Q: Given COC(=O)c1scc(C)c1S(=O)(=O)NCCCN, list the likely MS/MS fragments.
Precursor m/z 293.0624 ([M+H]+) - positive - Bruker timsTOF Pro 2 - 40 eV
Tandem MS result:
97.0118   0.03 <C5H5S+>
111.9986   0.06 <C5H4OS+>
123.9986   0.09 <C6H4OS+>
125.0060   0.03 <C6H5OS+>
138.0016   0.02
139.9934   0.30 <C6H4O2S+>
155.0167   0.07 <C7H7O2S+>
168.9420   0.03 <C6HO2S2+>
170.9575   0.23 <C6H3O2S2+>
185.9684   0.12 <C6H4NO2S2+>
188.9684   0.07 <C6H5O3S2+>
203.9793   0.04 <C6H6NO3S2+>
215.9789   1.00 <C7H6NO3S2+>
218.9789   0.29 <C7H7O4S2+>
244.0108   0.07 <C9H10NO3S2+>
